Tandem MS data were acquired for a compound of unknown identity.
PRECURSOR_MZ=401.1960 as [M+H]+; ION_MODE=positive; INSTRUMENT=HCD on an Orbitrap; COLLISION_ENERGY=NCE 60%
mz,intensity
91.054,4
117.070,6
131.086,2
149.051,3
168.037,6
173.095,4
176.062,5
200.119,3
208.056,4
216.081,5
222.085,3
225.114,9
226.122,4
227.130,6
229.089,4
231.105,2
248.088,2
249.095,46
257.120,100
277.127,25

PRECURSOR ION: C22H24F3N4+
FRAGMENTS: 277.127 C14H15F2N4+; 257.120 C14H14FN4+; 249.095 C12H11F2N4+
FORMULA: C22H23F3N4
SMILES: FC(F)(F)c1c(N2CCC(c3ccccc3)CC2)ccn2c(CC3CC3)nnc12
